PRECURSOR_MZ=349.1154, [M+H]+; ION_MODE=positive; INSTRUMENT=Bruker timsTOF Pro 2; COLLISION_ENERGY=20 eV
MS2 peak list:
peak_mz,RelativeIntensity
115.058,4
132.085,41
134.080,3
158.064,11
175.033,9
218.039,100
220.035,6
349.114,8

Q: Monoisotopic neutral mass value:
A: 348.1079
Q: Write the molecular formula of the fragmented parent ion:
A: C16H21N4OS2+
Q: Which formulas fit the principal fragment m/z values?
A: 218.039 C10H8N3OS+, 175.033 C9H7N2S+, 158.064 C7H12NOS+, 132.085 C6H14NS+, 115.058 C6H11S+
Q: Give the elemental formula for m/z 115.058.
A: C6H11S+
Q: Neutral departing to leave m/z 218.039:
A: C6H13NS
Q: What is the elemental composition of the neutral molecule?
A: C16H20N4OS2
Q: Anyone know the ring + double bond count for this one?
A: 9
Q: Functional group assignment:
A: urea, thioether, benzene ring
Q: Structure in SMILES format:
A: CC1SCCN(C(=O)NCc2nnc(-c3ccccc3)s2)C1C
